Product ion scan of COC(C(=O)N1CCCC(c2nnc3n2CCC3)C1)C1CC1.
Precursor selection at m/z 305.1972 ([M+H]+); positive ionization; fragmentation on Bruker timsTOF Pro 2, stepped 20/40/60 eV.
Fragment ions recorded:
```text
pk 273.1725 100
pk 305.1984 43
pk 193.1456 34
pk 164.1186 21
pk 219.1249 18
pk 136.0892 15
pk 176.1190 15
pk 162.1034 7
pk 163.1098 4
pk 148.0877 4
pk 124.0874 4
pk 85.0653 3
```
Ion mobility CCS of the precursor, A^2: 170.0
